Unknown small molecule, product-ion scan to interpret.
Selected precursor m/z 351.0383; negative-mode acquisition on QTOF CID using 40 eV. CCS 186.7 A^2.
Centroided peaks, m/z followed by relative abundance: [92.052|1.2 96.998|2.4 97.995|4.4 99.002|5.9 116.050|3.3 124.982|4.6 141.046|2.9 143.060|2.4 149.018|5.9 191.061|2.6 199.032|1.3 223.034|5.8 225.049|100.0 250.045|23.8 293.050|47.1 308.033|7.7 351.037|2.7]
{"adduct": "[M-H]-", "neutral_mass": "352.0453", "fragments": "250.045 C14H8N3S-; 225.049 C13H9N2S-; 223.034 C13H7N2S-; 149.018 C7H5N2S-; 99.002 C3H3N2S-", "formula": "C17H12N4OS2", "rdbe": "14", "name": "1-phenyl-N-(1,3-thiazol-2-yl)-3-(thiophen-2-yl)-1H-pyrazole-4-carboxamide", "smiles": "O=C(Nc1nccs1)c1cn(-c2ccccc2)nc1-c1cccs1"}
